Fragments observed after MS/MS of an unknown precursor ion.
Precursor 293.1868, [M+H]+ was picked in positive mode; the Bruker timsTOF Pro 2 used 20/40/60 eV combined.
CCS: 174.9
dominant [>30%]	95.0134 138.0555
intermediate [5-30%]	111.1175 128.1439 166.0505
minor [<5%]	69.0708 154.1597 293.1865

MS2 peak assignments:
166.0505 C8H8NO3+; 138.0555 C7H8NO2+; 128.1439 C8H18N+; 111.1175 C8H15+; 95.0134 C5H3O2+
What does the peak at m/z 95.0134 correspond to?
C5H3O2+
Neutral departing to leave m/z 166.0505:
C8H17N
Composition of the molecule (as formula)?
C16H24N2O3
How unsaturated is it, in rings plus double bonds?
6
Proposed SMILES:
CC(NC(=O)c1ccoc1)C(=O)NC1CCCCCCC1
Record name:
N-cyclooctyl-2-[(furan-3-yl)formamido]propanamide
